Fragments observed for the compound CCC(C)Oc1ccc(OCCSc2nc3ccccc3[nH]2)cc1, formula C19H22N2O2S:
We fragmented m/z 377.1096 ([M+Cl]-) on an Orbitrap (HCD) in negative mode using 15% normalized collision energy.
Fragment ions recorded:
(341.132 100) [C19H21N2O2S-],(175.033 48),(165.091 29),(108.021 6)
